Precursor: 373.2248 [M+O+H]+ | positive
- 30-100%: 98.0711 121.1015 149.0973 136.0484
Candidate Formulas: C14H34Cl2N6 (+1.1 ppm), C20H28N4O2 (+3.9 ppm), C16H33FO7 (+4.4 ppm); 32 CHNOPSFCl formulas within 10 ppm
Formula: C20H28N4O2
Fragments: 149.0973 C10H13O+, 121.1015 C9H13+, 98.0711 C4H8N3+
Smiles: CCc1nc(C2CCN(C(=O)COc3ccc(C(C)C)cc3)CC2)n[nH]1
Instrument: Bruker timsTOF Pro 2
Collision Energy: 60 eV
Ccs: 204.1
